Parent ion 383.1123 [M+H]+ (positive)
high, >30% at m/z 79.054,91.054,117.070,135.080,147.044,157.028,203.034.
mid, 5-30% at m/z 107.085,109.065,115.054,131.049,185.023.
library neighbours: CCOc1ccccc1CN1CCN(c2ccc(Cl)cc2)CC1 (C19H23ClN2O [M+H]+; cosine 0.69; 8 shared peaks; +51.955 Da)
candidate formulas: C21H18O7 (-0.6 ppm), C14H18N6O5S (-2.4 ppm), C12H12F2N10O3 (-3.1 ppm); 80 CHNOPSFCl formulas within 5 ppm
formula: C21H18O7
name: 2',3'-Epoxyindicolactone
smiles: CC1=CC(CC2(C)OC2COc2c3occc3cc3ccc(=O)oc23)OC1=O
instrument: Orbitrap ID-X
collision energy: NCE 60%
